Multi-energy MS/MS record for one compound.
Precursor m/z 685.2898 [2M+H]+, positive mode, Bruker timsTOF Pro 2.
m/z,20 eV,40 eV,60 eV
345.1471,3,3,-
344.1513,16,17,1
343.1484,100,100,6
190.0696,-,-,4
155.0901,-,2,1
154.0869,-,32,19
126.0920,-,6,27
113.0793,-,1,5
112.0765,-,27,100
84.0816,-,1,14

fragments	154.0869 C8H12NO2+; 126.0920 C7H12NO+; 112.0765 C6H10NO+; 84.0816 C5H10N+
formula	C19H22N2O2S
smiles	CC(=O)N1CCC(C(=O)Nc2cccc(-c3sccc3C)c2)CC1
